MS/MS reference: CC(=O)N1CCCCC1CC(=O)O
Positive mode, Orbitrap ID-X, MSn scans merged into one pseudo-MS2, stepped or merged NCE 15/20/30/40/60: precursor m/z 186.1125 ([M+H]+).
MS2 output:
idx;m/e;I(rel)
1;43.0179;8
2;55.0542;3
3;56.0495;21
4;84.0807;100
5;126.0911;60
6;144.1017;22
7;168.1017;40
8;186.1122;23
